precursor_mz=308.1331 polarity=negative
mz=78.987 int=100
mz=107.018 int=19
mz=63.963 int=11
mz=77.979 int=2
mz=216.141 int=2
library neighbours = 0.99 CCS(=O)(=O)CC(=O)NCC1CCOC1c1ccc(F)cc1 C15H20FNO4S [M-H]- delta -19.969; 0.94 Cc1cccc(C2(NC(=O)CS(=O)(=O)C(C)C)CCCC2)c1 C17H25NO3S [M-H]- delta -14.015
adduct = [M-H]-
formula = C16H23NO3S
fragments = 107.018 C3H7O2S-; 78.987 CH3O2S-; 63.963 O2S-
groups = amide, sulfone, benzene ring
name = N-[cyclopentyl(phenyl)methyl]-2-(ethanesulfonyl)acetamide
smiles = CCS(=O)(=O)CC(=O)NC(c1ccccc1)C1CCCC1
instrument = Bruker timsTOF Pro 2
collision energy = 40 eV
ccs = 175.6
